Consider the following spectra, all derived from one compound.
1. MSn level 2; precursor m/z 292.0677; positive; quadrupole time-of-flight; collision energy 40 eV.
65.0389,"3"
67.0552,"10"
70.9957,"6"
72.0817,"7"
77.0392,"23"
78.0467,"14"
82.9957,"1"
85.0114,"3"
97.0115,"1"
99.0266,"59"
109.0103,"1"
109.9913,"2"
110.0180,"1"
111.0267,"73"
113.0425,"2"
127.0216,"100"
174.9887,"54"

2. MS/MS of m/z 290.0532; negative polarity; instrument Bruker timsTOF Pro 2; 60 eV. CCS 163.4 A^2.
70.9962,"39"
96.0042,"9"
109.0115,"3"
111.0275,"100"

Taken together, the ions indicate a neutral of 291.0604 from 292.0677 as [M+H]+; 291.0605 from 290.0532 as [M-H]-.
1. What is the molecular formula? C11H17NO4S2
2. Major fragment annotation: from the [M+H]+ precursor, 174.9887 C6H7O2S2+, 111.0267 C6H7S+, 99.0266 C5H7S+, 72.0817 C4H10N+
3. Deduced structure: Cc1cc(C)c(S(=O)(=O)N(CC(=O)O)C(C)C)s1
